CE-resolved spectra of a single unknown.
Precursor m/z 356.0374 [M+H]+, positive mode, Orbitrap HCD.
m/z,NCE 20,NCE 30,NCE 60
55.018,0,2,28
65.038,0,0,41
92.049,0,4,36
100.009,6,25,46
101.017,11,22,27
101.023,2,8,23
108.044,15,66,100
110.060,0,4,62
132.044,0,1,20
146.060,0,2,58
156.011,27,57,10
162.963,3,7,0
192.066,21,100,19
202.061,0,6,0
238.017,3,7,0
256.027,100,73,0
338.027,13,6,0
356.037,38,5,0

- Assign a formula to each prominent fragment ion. 338.027 C13H12N3O4S2+; 256.027 C10H10NO5S+; 192.066 C10H10NO3+; 156.011 C6H6NO2S+; 146.060 C9H8NO+; 132.044 C8H6NO+; 101.023 C4H5O3+; 101.017 C3H5N2S+
- Suggest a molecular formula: C13H13N3O5S2
- Class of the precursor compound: Benzenesulfonamides
- What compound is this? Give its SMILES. c1cc(S(=O)(=O)Nc2nccs2)ccc1NC(=O)CCC(=O)O
- What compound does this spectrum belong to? succinylsulfathiazole
